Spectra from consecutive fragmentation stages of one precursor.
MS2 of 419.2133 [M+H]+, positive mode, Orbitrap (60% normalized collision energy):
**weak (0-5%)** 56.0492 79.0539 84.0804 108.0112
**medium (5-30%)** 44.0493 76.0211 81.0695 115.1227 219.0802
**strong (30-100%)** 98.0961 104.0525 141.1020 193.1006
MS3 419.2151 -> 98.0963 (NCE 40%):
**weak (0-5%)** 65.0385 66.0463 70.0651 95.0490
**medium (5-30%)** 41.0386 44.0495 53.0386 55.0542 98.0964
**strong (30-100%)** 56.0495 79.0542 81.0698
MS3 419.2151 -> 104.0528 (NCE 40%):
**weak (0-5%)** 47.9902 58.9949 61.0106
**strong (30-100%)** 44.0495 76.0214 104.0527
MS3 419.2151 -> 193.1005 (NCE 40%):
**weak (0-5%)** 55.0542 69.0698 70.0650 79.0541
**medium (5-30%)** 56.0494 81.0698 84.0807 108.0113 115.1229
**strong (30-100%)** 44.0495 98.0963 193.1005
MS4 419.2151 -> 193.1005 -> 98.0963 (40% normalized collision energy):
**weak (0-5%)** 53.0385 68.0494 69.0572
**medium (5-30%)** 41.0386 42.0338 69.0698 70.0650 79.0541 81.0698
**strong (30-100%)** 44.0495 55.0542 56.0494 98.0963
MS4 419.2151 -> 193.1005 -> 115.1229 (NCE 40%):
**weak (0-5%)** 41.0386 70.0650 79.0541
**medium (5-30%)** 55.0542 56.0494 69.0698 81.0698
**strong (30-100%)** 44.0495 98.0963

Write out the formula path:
C18H35N4O3S2+ -(C12H23N3O3S2)-> C6H12N+
C18H35N4O3S2+ -(C14H25N3O3S)-> C4H10NS+
C18H35N4O3S2+ -(C11H18N2OS)-> C7H17N2O2S+ -(CH5NO2S)-> C6H12N+
C18H35N4O3S2+ -(C11H18N2OS)-> C7H17N2O2S+ -(CH2O2S)-> C6H15N2+
Formula	C18H34N4O3S2
Smiles	CS(=O)(=O)NCC1CCCCN1C(=O)NCC1(N2CCSCC2)CCCC1
